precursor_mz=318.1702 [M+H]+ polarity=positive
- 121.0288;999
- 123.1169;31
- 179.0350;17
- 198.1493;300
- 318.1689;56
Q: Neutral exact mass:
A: 317.1627
Q: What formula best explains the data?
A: C18H23NO4
Q: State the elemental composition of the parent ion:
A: C18H24NO4+
Q: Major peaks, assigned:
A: 198.1493 C11H20NO2+, 123.1169 C9H15+, 121.0288 C7H5O2+
Q: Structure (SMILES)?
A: CC(NC(=O)COC(=O)c1ccccc1O)C1CC2CCC1C2
Q: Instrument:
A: Bruker timsTOF Pro 2
Q: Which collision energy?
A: 20 eV
Q: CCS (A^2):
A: 179.4
